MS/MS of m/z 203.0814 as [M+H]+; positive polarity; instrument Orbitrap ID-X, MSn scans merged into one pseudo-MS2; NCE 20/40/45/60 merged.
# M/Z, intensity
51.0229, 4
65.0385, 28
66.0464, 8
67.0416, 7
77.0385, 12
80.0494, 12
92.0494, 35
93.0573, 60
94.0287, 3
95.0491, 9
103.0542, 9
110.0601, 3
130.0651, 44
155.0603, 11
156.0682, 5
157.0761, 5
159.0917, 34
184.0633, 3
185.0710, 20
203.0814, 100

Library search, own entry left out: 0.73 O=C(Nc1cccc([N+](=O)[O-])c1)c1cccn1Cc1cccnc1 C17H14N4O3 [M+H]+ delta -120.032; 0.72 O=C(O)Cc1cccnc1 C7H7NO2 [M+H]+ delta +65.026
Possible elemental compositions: C11H10N2O2 (-0.5 ppm), C8H14ClF3 (+2.5 ppm), C6H11ClN6 (+3.7 ppm)
What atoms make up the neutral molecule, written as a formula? C11H10N2O2
Fragment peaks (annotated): 159.0917 C10H11N2+; 93.0573 C6H7N+; 92.0494 C6H6N+
Sum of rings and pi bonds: 8
What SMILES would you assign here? O=C(O)c1cccn1Cc1cccnc1
